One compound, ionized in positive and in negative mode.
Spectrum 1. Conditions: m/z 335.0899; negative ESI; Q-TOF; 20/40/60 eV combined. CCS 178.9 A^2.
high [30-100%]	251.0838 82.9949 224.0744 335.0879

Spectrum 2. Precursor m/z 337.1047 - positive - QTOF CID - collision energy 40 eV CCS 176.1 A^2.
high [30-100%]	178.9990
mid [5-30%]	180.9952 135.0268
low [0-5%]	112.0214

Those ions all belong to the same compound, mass 336.0972 from 335.0899 as [M-H]-; 336.0974 from 337.1047 as [M+H]+.
Q: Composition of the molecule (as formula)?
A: C16H20N2O2S2
Q: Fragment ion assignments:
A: from the [M+H]+ precursor, 178.9990 C9H7S2+
Q: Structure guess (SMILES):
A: O=C(NCCC1CCCO1)NC(c1cccs1)c1cccs1
Q: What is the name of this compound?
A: 1-[bis(thiophen-2-yl)methyl]-3-[2-(oxolan-2-yl)ethyl]urea
